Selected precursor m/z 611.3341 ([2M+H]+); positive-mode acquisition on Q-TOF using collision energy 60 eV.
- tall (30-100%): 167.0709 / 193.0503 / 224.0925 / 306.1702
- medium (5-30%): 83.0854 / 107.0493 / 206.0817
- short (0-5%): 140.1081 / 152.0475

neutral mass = 305.1627
formula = C17H23NO4
smiles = C(=O)(c1cc(OC)c2c(c1)OCCO2)N(C)C1CCCCC1
